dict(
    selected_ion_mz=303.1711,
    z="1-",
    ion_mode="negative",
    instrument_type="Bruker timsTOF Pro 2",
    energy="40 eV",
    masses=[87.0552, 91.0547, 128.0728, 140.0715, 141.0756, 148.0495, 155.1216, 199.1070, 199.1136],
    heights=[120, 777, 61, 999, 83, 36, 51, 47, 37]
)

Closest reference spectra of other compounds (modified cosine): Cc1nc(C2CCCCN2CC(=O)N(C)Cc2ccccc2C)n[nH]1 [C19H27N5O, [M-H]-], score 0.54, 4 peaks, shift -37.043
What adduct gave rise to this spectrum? [M-H]-
What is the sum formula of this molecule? C17H24N2O3
Top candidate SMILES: N1(CC(=O)N(C)Cc2ccccc2C)CCCC(C(=O)O)C1
Name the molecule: 1-({methyl[(2-methylphenyl)methyl]carbamoyl}methyl)piperidine-3-carboxylic acid
